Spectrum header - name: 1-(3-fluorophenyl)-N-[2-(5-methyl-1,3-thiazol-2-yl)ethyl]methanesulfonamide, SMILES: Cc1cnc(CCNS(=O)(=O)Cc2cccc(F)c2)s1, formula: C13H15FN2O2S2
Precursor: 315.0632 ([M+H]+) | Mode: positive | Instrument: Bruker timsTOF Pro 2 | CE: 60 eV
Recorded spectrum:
Mz 83.0301 Int 23
Mz 89.0398 Int 2
Mz 109.0455 Int 100
Mz 114.0376 Int 2
